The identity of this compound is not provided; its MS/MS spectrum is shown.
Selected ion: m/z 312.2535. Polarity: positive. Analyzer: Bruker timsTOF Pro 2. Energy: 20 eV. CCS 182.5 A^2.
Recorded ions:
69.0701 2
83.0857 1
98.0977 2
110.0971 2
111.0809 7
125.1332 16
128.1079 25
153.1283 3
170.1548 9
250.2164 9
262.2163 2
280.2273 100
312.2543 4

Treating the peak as [M+H]+ leaves a neutral of 312.2535 - 1.0073 = 311.2462 Da.
The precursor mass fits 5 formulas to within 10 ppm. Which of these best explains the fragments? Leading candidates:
C18H33NO3 +0.6 ppm, 93%
C11H30FN7O2 +5.5 ppm, 62%
C16H32F3NO +8.4 ppm, 56%
Most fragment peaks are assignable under C18H33NO3, so it is kept (+0.6 ppm, RDBE 3).
Formulas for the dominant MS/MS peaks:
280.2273 C17H30NO2+, loss of methanol (CH4O)
250.2164 C16H28NO+, loss of C2H6O2
170.1548 C10H20NO+, loss of C8H14O2
128.1079 C7H14NO+, loss of C11H20O2
125.1332 C9H17+, loss of C9H17NO3
Spectrum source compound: COC1(C(C)NC(=O)C2CC(C)CC(C)(C)C2)CCOCC1, C18H33NO3.
